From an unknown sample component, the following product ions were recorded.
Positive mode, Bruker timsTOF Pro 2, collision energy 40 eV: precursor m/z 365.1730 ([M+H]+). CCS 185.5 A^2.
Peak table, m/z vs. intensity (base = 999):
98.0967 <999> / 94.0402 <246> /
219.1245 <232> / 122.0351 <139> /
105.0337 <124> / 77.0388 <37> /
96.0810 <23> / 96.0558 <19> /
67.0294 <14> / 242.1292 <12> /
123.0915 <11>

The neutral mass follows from [M+H]+ as 365.1730 - 1.0073 = 364.1657 Da.
Elemental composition C19H20N6O2 (+2.6 ppm, RDBE 13), picked from 75 formulas within 10 ppm.
Peak-by-peak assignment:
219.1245 C11H15N4O+, loss of C8H6N2O
122.0351 C5H4N3O+, loss of C14H17N3O
105.0337 C7H5O+, loss of C12H16N6O
98.0967 C6H12N+, loss of C13H9N5O2
94.0402 C4H4N3+, loss of C15H17N3O2
77.0388 C6H5+, loss of C13H16N6O2; phenyl
Which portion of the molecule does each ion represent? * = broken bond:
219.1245 *C1CCCCCN1C(=O)c1nccnc1N
122.0351 *C(=O)c1nccnc1N
98.0967 *C1CCCCCN1*
94.0402 *c1nccnc1N
Structure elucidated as Nc1nccnc1C(=O)N1CCCCCC1c1noc(-c2ccccc2)n1; its formula is C19H20N6O2.
Because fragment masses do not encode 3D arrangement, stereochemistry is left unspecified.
